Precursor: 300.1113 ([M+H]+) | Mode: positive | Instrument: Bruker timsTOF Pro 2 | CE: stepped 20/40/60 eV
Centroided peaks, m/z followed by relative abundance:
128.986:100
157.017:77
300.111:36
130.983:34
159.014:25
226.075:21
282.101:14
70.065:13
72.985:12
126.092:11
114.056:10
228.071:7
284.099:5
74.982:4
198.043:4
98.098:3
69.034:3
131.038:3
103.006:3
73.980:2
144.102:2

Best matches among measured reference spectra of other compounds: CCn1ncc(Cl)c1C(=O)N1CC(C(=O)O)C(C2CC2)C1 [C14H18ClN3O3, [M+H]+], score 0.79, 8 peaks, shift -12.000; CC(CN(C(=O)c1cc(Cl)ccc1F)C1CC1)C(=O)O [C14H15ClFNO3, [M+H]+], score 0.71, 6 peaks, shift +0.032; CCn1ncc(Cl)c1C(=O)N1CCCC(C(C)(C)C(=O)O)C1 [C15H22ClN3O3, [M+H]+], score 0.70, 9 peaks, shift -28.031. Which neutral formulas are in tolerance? C13H18ClN3O3 (+1.2 ppm), C14H13F4N3 (-1.8 ppm), C12H23Cl2NO3 (-4.9 ppm); 33 CHNOPSFCl formulas within 10 ppm. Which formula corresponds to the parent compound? C13H18ClN3O3. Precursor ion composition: C13H19ClN3O3+. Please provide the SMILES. n1cc(Cl)c(C(=O)N(CC(C)C(=O)O)C2CC2)n1CC.
